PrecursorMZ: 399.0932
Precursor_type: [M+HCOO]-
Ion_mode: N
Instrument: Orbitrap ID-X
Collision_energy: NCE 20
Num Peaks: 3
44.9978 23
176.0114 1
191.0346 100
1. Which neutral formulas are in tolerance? C16H18O9 (-0.2 ppm), C14H21Cl2F5 (+2.7 ppm), C8H21F2N4O5PS (+3.3 ppm), C12H17ClF6N2O (+4.6 ppm), C16H20FN2O2PS (-4.8 ppm); 57 CHNOPSFCl formulas within 5 ppm
2. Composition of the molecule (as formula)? C16H18O9
3. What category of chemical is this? Phenylpropanoids and polyketides > Coumarins and derivatives > Coumarin glycosides
4. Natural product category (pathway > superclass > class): Shikimates and Phenylpropanoids > Coumarins > Simple coumarins
5. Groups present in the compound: alcohol, methoxy, glycoside, benzene ring
6. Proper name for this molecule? Magnolioside
7. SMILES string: COc1cc2oc(=O)ccc2cc1OC1OC(CO)C(O)C(O)C1O
8. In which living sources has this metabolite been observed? Artemisia santolinifolia, Artemisia gmelinii and 2 more
